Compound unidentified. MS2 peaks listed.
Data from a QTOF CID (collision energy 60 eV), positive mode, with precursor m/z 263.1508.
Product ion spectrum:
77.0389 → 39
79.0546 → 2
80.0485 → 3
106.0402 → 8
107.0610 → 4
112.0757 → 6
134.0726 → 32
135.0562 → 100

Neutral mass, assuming [M+H]+: 263.1508 - 1.0073 = 262.1435 Da.
A 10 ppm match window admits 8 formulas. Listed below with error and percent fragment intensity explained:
C13H18N4O2 +2.1 ppm, 100%
C10H19FN4O3 -2.3 ppm, 76%
C11H23N2O3P -4.2 ppm, 78%
C8H19ClN8 +5.4 ppm, 74%
Assigned: C13H18N4O2; ppm error +2.1; rings + double bonds 7.
Given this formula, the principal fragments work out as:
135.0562 C7H7N2O+, loss of C6H12N2O
134.0726 C7H8N3+, loss of C6H11NO2
112.0757 C6H10NO+, loss of C7H9N3O
107.0610 C6H7N2+, loss of C7H12N2O2
106.0402 C5H4N3+, loss of C8H15NO2
Annotation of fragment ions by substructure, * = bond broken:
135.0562 *C(=O)c1n[nH]c2c1CCC2
112.0757 *CCNC(=O)C(*)(C)C
107.0610 *c1n[nH]c2c1CCC2
It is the C13H18N4O2 compound drawn as CC1(C)C(=O)NCCN1C(=O)c1n[nH]c2c1CCC2.
